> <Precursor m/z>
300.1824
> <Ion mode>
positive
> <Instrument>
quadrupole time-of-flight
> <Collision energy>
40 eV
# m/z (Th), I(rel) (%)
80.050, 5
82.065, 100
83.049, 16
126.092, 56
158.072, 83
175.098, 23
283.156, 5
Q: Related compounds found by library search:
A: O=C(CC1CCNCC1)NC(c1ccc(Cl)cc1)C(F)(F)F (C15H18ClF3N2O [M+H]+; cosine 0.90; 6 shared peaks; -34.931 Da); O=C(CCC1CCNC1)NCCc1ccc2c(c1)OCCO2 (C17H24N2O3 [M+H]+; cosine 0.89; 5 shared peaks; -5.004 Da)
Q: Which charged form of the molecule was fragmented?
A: [M+H]+
Q: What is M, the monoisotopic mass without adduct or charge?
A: 299.1746
Q: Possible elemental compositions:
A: C16H21N5O (+1.7 ppm), C15H26ClN3O (-4.4 ppm), C10H23F2N5O3 (-5.9 ppm), C10H26ClN5O3 (+9.0 ppm); 17 CHNOPSFCl formulas within 10 ppm
Q: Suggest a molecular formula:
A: C16H21N5O
Q: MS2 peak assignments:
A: 158.072 C9H8N3+; 126.092 C7H12NO+; 82.065 C5H8N+
Q: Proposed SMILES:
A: O=C(CC1CCNCC1)NCc1cccc(-n2cncn2)c1
